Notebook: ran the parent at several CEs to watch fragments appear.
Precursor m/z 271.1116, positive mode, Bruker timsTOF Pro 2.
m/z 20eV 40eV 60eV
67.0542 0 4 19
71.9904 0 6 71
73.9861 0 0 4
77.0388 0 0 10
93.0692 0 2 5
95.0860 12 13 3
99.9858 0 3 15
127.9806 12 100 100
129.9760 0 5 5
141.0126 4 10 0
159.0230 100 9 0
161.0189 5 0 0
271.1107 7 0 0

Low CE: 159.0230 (C5H7N2O2S+) most intense. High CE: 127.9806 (C4H2NO2S+) most intense.
ADDUCT	[M+H]+
FRAGMENTS	159.0230 C5H7N2O2S+; 127.9806 C4H2NO2S+; 99.9858 C3H2NOS+; 95.0860 C7H11+; 71.9904 C2H2NS+; 67.0542 C5H7+
FORMULA	C12H18N2O3S
SMILES	CN(C(=O)c1csc(=O)[nH]1)C1CCC(CO)CC1
